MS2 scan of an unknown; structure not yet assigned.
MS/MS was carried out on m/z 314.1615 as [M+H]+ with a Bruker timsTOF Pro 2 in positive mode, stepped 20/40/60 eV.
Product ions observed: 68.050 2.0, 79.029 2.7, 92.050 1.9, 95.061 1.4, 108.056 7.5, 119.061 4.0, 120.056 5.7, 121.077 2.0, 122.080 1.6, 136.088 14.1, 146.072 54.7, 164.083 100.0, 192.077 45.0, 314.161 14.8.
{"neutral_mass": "313.1539", "precursor_ion": "C16H20N5O2+", "fragments": "192.077 C9H10N3O2+, 164.083 C8H10N3O+, 146.072 C8H8N3+, 136.088 C7H10N3+, 120.056 C6H6N3+, 119.061 C7H7N2+, 108.056 C5H6N3+", "formula": "C16H19N5O2", "rdbe": "10", "groups": "amide, alcohol, aniline nitrogen, pyridine, pyrrolidine, pyrimidine", "name": "4-hydroxy-N-[(4-methylpyridin-2-yl)methyl]-1-(pyrimidin-4-yl)pyrrolidine-2-carboxamide", "smiles": "C(=O)(NCc1cc(C)ccn1)C1CC(O)CN1c1ccncn1"}
